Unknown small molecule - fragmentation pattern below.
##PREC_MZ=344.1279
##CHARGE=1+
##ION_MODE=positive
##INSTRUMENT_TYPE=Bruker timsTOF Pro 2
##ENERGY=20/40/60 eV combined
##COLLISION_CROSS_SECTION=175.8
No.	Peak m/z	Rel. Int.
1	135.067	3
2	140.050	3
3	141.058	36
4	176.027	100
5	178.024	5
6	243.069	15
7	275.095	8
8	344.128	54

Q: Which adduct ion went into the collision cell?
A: [M+H]+
Q: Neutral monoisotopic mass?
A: 343.1200
Q: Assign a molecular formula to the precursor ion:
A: C17H19ClN5O+
Q: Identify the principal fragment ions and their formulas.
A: 275.095 C15H16ClN2O+; 243.069 C14H12ClN2+; 176.027 C10H7ClN+; 141.058 C10H7N+; 140.050 C10H6N+
Q: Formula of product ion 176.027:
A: C10H7ClN+
Q: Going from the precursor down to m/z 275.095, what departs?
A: C2H3N3
Q: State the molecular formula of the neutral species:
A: C17H18ClN5O
Q: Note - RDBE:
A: 11
Q: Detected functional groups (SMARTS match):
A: methoxy, tertiary amine, benzene ring, pyridine, pyrrolidine, aryl chloride
Q: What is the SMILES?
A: COC1CC(c2ncn[nH]2)N(Cc2cc(Cl)cc3cccnc23)C1
